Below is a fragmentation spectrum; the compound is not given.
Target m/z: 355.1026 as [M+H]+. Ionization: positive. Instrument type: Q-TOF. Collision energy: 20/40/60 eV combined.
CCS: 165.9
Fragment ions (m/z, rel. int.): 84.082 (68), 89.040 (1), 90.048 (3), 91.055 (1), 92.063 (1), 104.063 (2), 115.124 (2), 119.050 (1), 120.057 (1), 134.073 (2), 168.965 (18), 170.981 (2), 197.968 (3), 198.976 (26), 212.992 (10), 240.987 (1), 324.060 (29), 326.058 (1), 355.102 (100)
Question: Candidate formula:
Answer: C16H23BrN2O2
Question: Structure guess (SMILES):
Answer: CNC1CCCN(C(=O)CCc2cc(Br)ccc2OC)C1
